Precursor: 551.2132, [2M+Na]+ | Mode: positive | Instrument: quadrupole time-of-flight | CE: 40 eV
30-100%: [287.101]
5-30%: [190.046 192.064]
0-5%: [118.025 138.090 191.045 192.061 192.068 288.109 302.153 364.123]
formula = C13H16N2O4
precursor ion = C26H32N4NaO8+
fragments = 287.101 C13H16N2NaO4+, 192.064 C8H11NNaO3+, 138.090 C8H12NO+
groups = carboxylic acid; amide; pyridine; pyrrolidine
smiles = O=C(O)C1CCCN1C(=O)CCn1ccccc1=O
